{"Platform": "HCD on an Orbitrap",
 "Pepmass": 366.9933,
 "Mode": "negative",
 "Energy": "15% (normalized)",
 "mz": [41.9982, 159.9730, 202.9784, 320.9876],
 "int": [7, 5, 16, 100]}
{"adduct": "[M+HCOO]-", "formula": "C11H12Cl2N2O3S", "neutral_losses": "CH2O2 (formic acid from the adduct) to 320.9876", "diagnostic_ions": "41.9982 = cyanate", "groups": "sulfone; urea; benzene ring; aryl chloride", "smiles": "O=C(Nc1ccc(Cl)c(Cl)c1)NC1CCS(=O)(=O)C1"}
